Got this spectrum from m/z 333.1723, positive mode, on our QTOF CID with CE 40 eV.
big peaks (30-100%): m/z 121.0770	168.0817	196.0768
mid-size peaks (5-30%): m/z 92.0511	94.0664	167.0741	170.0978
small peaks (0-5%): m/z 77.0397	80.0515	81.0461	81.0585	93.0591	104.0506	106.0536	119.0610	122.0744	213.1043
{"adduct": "[M+H]+", "formula": "C20H20N4O", "smiles": "O=C(NC1CCc2[nH]ncc2C1)c1cccc(Nc2ccccc2)c1"}
